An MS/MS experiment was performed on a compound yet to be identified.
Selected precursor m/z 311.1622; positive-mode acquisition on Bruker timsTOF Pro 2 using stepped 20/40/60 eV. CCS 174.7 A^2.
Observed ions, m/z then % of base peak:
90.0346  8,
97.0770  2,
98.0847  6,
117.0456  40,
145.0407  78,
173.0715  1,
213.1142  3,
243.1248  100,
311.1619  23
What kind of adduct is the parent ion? [M+H]+
Formula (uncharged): C16H18N6O
Contained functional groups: amide; tertiary amine; pyridine; piperazine; imidazole
Putative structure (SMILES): CN1CCN(C(=O)c2ccn3cncc3c2)CC1c1ncc[nH]1
